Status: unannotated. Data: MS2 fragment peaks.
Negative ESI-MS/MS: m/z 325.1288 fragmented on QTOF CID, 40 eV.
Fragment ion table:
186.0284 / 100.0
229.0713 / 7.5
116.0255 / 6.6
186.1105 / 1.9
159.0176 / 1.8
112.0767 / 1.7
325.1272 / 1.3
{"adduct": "[M-H]-", "formula": "C15H17F3N4O", "smiles": "C(#N)c1ccc(C(F)(F)F)nc1NCCNC(=O)C1CCCC1"}
